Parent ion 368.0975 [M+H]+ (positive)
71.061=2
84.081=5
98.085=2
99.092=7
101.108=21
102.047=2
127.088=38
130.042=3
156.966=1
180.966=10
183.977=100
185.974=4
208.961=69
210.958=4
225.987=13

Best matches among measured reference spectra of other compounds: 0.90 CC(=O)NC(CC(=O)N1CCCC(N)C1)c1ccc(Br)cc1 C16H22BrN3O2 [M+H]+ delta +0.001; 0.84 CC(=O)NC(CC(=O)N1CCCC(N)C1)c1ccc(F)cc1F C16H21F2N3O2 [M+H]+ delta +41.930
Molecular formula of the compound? C16H22BrN3O2
Annotation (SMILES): CC(=O)NC(CC(=O)N1CCNCC1C)c1ccc(Br)cc1
Instrument: Bruker timsTOF Pro 2
Which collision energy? 40 eV
CCS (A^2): 183.3
